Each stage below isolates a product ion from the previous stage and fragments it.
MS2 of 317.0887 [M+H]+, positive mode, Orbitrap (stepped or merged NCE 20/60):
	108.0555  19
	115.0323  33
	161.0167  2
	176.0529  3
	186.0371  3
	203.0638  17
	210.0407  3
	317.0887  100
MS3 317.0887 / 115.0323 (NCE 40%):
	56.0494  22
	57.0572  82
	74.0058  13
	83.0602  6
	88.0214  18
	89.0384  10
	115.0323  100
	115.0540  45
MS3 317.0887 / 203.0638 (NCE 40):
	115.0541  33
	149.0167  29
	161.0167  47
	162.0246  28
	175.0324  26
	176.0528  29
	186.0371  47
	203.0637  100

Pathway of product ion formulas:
C15H17N4S2+, minus C11H10N2S gives C4H7N2S+
C15H17N4S2+, minus C4H6N2S gives C11H11N2S+
FORMULA	C15H16N4S2
SMILES	Cn1ccnc1Sc1ncnc2sc3c(c12)CCCCC3
